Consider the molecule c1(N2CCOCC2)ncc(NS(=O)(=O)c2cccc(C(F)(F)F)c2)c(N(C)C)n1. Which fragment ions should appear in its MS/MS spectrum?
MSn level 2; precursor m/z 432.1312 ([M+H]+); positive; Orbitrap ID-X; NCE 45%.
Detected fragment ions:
138.0900;0.27 [C6H10N4+] 153.1008;0.12 [C6H11N5+] 163.0978;0.24 [C8H11N4+]
166.1215;0.17 177.1136;0.24 [C9H13N4+] 178.1088;0.90 [C8H12N5+]
180.0880;0.15 180.1244;0.20 [C8H14N5+] 192.1244;0.32 [C9H14N5+]
193.1323;1.00 [C9H15N5+] 222.1351;0.20 [C10H16N5O+] 223.1430;0.53
